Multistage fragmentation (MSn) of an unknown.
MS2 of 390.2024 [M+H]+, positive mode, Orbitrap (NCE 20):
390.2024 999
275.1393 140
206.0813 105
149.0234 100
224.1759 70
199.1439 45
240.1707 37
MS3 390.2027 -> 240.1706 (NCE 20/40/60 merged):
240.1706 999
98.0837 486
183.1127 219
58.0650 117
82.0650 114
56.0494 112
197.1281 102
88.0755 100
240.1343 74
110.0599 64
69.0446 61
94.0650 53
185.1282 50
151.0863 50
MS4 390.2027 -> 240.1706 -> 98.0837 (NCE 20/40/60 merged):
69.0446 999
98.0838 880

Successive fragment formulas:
C20H28N3O5+ -(C8H6O3)-> C12H22N3O2+ -(C7H12NO2)-> C5H10N2+
FORMULA	C20H27N3O5
SMILES	COCCN1CCC(N2CCCN(C(=O)c3ccc4c(c3)OCO4)CC2)C1=O
NAME	3-[4-(2H-1,3-BENZODIOXOLE-5-CARBONYL)-1,4-DIAZEPAN-1-YL]-1-(2-METHOXYETHYL)PYRROLIDIN-2-ONE
